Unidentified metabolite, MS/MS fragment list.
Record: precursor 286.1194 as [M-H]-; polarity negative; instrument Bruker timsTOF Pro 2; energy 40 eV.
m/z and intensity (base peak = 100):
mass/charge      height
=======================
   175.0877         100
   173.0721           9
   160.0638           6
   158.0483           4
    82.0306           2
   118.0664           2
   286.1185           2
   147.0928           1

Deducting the [M-H]- adduct from the precursor gives 286.1194 + 1.0073 = 287.1267 Da.
formula_candidates=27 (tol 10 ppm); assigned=C15H17N3O3; error=-1.1 ppm; rdbe=9
Which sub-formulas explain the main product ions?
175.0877 C10H11N2O-, loss of C5H5NO2
173.0721 C10H9N2O-, loss of C5H7NO2
160.0638 C9H8N2O-, loss of C6H8NO2
158.0483 C9H6N2O-, loss of C6H10NO2
This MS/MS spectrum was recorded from CN1CCc2ccc(NC(=O)C3CCC(=O)N3)cc2C1=O, which has the formula C15H17N3O3.
